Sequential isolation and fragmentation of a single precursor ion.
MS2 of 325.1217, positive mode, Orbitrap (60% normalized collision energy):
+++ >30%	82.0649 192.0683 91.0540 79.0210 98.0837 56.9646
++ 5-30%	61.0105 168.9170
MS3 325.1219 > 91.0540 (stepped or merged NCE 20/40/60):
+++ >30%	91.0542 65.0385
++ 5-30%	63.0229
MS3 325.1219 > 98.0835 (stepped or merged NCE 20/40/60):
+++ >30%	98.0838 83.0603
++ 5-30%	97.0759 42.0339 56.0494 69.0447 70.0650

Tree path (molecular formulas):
C18H18ClN4+ -(C13H8ClN2)-> C5H10N2+
Adduct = [M+H-H2O]+
Formula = C18H19ClN4O
Class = Organoheterocyclic compounds > Benzodiazepines > Dibenzodiazepines
Smiles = C[N+]1([O-])CCN(C2=Nc3cc(Cl)ccc3Nc3ccccc32)CC1
Name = Clozapine N-oxide
